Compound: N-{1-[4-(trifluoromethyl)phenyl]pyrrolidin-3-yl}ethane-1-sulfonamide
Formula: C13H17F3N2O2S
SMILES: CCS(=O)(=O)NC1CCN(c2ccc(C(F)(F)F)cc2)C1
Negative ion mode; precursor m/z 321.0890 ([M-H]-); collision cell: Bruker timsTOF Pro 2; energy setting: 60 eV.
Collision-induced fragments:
s (over 30%) | 154.046, 79.981, 63.962
m (5 to 30%) | 160.036, 148.046, 108.013, 93.001, 78.975, 78.973, 64.970
w (up to 5%) | 174.051, 145.024
